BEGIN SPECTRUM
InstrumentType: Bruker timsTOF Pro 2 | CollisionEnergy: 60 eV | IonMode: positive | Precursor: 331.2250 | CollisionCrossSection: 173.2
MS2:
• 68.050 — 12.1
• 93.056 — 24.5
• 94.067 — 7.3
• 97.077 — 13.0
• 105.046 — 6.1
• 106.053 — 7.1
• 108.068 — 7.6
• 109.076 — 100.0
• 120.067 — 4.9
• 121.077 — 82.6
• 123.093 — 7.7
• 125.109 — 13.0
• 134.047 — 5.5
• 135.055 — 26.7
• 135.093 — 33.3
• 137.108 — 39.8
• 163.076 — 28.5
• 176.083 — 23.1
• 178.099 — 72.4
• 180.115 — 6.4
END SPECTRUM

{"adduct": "[M+H]+", "neutral_mass": "330.2168", "candidate_formulas": "C15H31N4O2P (-2.2 ppm), C17H26N6O (+2.8 ppm), C14H30N6OS (-7.4 ppm), C18H31FO4 (-8.8 ppm); 17 CHNOPSFCl formulas within 10 ppm", "formula": "C17H26N6O", "precursor_ion": "C17H27N6O+", "smiles": "CCn1nc(C)c(CNC(=O)NCc2ccc(N(C)C)nc2)c1C"}
